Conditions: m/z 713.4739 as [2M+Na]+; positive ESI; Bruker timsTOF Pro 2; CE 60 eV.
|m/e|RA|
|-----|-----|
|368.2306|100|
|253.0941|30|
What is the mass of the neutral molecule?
345.2416
Which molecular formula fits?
C20H31N3O2
Interpreted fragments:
368.2306 C20H31N3NaO2+; 253.0941 C13H14N2NaO2+
RDBE:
7
Best-matching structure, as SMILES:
CC(C(C)C)N(CC)C(=O)NC1CCN(C(=O)c2ccccc2)CC1
